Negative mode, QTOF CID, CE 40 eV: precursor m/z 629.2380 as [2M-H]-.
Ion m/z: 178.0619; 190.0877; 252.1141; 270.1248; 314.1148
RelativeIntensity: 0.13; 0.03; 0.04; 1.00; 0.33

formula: C16H17N3O4
name: 5-[(3-hydroxy-4-phenylbutan-2-yl)carbamoyl]pyrazine-2-carboxylic acid
smiles: CC(NC(=O)c1cnc(C(=O)O)cn1)C(O)Cc1ccccc1
